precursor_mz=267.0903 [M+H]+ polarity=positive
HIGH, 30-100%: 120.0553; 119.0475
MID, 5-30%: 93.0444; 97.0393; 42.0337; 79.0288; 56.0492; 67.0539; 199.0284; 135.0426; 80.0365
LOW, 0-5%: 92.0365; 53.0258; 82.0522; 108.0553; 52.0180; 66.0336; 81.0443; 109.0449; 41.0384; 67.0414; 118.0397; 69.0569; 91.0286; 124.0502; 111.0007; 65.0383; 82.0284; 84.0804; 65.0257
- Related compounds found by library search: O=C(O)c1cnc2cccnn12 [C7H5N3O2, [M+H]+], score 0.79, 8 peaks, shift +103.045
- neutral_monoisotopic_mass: 266.0837
- Which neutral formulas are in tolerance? C6H14F4N4OS (+2.2 ppm), C11H14N4O2S (-2.7 ppm), C13H15ClN2O2 (+3.1 ppm), C12H15N2O3P (+3.7 ppm); 13 CHNOPSFCl formulas within 5 ppm
- So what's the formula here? C11H14N4O2S
- Name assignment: N-[(1R,2R)-2-ethylcyclopropyl]imidazo[1,2-b]pyridazine-3-sulfonamide
- Structure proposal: CCC1CC1NS(=O)(=O)c1cnc2cccnn12
- Instrument: Orbitrap ID-X
- Which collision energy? 60% (normalized)
